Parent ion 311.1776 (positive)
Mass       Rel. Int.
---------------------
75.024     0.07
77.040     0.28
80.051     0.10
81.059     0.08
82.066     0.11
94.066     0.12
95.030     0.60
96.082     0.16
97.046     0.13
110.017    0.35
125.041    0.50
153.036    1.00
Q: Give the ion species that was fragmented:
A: [M+H]+
Q: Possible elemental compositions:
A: C14H28FO4P (-1.9 ppm), C16H23FN2O3 (+3.4 ppm), C19H22N2O2 (+7.1 ppm), C13H27FN2O3S (-7.5 ppm), C21H23FO (-9.6 ppm); 28 CHNOPSFCl formulas within 10 ppm
Q: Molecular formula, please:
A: C16H23FN2O3
Q: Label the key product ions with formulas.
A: 153.036 C8H6FO2+; 125.041 C7H6FO+; 110.017 C6H3FO+; 97.046 C6H6F+; 96.082 C6H10N+; 95.030 C6H4F+; 82.066 C5H8N+; 81.059 C5H7N+
Q: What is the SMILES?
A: COc1ccc(C(=O)N(C)CC2CC(OC)CN2C)cc1F
Q: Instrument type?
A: Bruker timsTOF Pro 2
Q: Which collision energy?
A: 60 eV
